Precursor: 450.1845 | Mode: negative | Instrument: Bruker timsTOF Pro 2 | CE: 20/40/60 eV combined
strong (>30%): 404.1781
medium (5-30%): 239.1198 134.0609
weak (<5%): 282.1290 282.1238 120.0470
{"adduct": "[M+HCOO]-", "formula": "C24H24FN3O2", "smiles": "c1cc(CN(Cc2ccccc2)C(=O)NCCc2ccc(F)cc2)cc(C(N)=O)c1"}
